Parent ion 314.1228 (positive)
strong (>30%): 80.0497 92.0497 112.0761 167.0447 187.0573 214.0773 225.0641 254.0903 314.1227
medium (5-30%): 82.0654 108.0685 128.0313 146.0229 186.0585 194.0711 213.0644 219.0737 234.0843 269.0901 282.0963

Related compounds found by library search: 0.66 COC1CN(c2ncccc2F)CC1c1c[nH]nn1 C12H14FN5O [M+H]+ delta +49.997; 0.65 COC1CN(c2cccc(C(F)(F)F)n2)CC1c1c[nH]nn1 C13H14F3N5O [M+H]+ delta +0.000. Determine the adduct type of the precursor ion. [M+H]+. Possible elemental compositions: C13H14F3N5O (+1.5 ppm), C12H19ClF3N3O (-4.3 ppm), C12H18F3NO5 (+5.8 ppm); 38 CHNOPSFCl formulas within 10 ppm. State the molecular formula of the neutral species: C13H14F3N5O. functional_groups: methoxy, pyridine, pyrrolidine, trifluoromethyl. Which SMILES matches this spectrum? FC(F)(F)c1cccnc1N1CC(OC)C(c2c[nH]nn2)C1. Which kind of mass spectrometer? Bruker timsTOF Pro 2. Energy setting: stepped 20/40/60 eV. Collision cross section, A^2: 160.4.
